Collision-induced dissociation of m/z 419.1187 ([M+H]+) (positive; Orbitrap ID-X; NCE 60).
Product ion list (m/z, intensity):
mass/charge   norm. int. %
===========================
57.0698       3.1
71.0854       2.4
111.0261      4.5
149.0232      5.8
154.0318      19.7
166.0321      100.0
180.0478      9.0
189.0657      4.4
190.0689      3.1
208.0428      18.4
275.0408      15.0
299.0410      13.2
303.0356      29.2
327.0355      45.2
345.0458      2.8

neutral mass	418.1118
diagnostic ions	57.0698 = butyl cation
formula	C21H23ClN2O3S
smiles	Cc1sc2c(c1C)C(c1ccc(Cl)cc1)=NC(CC(=O)OC(C)(C)C)C(=O)N2
